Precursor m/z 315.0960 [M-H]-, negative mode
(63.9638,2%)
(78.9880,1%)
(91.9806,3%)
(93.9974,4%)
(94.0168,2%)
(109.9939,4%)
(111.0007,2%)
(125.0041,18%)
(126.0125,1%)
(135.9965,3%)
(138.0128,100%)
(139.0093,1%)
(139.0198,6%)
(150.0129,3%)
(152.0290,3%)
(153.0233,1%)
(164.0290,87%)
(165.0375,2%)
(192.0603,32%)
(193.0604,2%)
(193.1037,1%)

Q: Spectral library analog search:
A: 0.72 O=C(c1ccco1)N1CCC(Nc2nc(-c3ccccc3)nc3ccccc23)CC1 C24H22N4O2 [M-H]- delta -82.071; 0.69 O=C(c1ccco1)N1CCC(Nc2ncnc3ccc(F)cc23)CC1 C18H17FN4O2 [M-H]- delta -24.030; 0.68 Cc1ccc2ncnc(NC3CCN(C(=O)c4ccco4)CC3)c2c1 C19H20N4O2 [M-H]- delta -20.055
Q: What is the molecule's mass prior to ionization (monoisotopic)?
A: 316.1028
Q: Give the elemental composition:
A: C12H20N4O2S2
Q: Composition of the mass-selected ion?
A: C12H19N4O2S2-
Q: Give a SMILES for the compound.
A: CSc1cnc(N2CCCC(CNS(C)(=O)=O)C2)nc1
Q: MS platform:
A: Bruker timsTOF Pro 2
Q: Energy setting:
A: 60 eV
Q: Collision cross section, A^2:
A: 181.2
